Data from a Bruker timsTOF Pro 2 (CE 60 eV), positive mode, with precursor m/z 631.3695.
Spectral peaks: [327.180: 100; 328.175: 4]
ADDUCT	[2M+Na]+
FORMULA	C16H24N4O2
